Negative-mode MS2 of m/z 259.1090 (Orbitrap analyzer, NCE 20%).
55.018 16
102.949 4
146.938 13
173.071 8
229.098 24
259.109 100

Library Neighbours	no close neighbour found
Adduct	[M-H]-
Formula	C14H16N2O3
Fragments	229.098 C13H13N2O2-; 173.071 C10H9N2O-; 55.018 C3H3O-
Rdbe	8
Smiles	c12c(NC(=O)C3(C)COC3)cccc1C(=O)N(C)C2
